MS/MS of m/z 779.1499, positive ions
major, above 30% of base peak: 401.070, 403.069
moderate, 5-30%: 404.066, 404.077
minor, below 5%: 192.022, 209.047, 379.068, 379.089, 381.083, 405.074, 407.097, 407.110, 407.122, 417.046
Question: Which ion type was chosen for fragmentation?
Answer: [2M+Na]+
Question: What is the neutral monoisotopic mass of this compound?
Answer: 378.0805
Question: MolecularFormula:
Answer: C18H19ClN2O3S
Question: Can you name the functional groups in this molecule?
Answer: amide, sulfone, aniline nitrogen, benzene ring, aryl chloride
Question: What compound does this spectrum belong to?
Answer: N-(2-chloro-5-methanesulfonylphenyl)-2-(2-methyl-2,3-dihydro-1H-indol-1-yl)acetamide
Question: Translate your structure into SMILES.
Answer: CC1Cc2ccccc2N1CC(=O)Nc1cc(S(C)(=O)=O)ccc1Cl
Question: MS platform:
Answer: Bruker timsTOF Pro 2
Question: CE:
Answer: 40 eV
Question: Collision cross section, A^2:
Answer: 265.5
